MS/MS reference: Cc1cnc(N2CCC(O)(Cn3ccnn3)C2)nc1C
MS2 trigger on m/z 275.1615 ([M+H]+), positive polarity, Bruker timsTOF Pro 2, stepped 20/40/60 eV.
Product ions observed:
m/z, Relative intensity, annotation
80.050, 12, C5H6N+
94.066, 6, 
107.061, 21, C6H7N2+
109.077, 5, C6H9N2+
124.087, 7, C6H10N3+
136.087, 100, C7H10N3+
148.087, 8, C8H10N3+
150.103, 10, C8H12N3+
161.098, 3, 
162.103, 3, C9H12N3+
174.103, 3, C10H12N3+
176.119, 11, C10H14N3+
186.103, 2, C11H12N3+
188.119, 28, C11H14N3+
190.134, 6, C11H16N3+
204.114, 3, C11H14N3O+
206.129, 8, C11H16N3O+
275.162, 54, C13H19N6O+
Collision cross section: 159.6
